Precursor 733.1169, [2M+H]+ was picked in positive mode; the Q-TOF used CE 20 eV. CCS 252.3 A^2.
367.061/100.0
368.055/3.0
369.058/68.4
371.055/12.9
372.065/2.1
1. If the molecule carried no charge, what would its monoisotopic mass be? 366.0538
2. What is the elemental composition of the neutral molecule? C17H16Cl2N2O3
3. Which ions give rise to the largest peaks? 367.061 C17H17Cl2N2O3+
